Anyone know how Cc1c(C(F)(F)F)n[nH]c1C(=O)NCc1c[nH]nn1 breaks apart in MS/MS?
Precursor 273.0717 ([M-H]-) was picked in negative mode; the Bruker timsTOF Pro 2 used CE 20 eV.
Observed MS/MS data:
149.033|10 [C5H4F3N2-]
192.039|100 [C6H5F3N3O-]
204.039|7 [C7H5F3N3O-]
273.071|23 [C9H8F3N6O-]
